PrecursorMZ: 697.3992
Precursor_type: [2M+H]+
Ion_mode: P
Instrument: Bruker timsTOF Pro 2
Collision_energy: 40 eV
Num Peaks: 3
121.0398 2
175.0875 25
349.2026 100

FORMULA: C21H24N4O
FRAGMENTS: 349.2026 C21H25N4O+, 175.0875 C10H11N2O+
SMILES: C1CC1CNc1ccc(C(=O)NCCc2c[nH]c3ccc(C)cc23)cn1
